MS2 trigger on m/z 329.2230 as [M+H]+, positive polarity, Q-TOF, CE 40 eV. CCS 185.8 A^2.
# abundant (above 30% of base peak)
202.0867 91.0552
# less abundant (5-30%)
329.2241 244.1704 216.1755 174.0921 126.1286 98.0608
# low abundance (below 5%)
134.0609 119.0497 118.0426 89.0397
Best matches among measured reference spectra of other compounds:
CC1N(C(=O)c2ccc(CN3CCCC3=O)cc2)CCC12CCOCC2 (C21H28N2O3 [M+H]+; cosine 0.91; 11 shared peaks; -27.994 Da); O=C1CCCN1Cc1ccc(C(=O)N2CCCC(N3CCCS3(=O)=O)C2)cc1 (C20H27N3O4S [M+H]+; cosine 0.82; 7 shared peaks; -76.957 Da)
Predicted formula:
C20H28N2O2
Determine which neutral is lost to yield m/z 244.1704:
C4H7NO
Functional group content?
amide; lactam; benzene ring; piperidine
In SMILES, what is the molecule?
CCC1CCC(C)N(C(=O)c2ccc(CN3CCCC3=O)cc2)C1
What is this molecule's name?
1-({4-[(2R,5S)-5-ethyl-2-methylpiperidine-1-carbonyl]phenyl}methyl)pyrrolidin-2-one
